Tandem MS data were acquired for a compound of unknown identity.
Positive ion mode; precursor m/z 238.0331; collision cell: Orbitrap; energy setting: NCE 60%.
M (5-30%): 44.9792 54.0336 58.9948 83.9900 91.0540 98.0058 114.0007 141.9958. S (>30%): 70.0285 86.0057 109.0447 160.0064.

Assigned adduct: [M+H]+. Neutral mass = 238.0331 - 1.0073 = 237.0258 Da.
Neutral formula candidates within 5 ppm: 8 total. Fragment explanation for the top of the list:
C11H8FNO2S -0.7 ppm, 87%
C8H6F3NO4 +3.9 ppm, 48%
C14H7NOS +4.2 ppm, 57%
Second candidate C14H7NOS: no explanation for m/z 109.0447. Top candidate C11H8FNO2S: C7H6F+.
Most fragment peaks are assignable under C11H8FNO2S, so it is kept (-0.7 ppm, RDBE 8).
Main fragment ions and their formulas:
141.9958 C5H4NO2S+, loss of C6H5F
114.0007 C4H4NOS+, loss of C7H5FO
109.0447 C7H6F+, loss of C4H3NO2S; fluorobenzyl
98.0058 C4H4NS+, loss of C7H5FO2
91.0540 C7H7+, loss of C4H2FNO2S; benzyl/tropylium
86.0057 C3H4NS+, loss of C8H5FO2
83.9900 C3H2NS+, loss of C8H7FO2
Bond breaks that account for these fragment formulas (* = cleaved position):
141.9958 *Cc1ncc(C(=O)O)s1
114.0007 *C(=O)c1cnc(*)s1
109.0447 *Cc1ccc(F)cc1
98.0058 *Cc1ncc(*)s1
The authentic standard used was 2-[(4-fluorophenyl)methyl]-1,3-thiazole-5-carboxylic acid, C11H8FNO2S, SMILES O=C(O)c1cnc(Cc2ccc(F)cc2)s1.
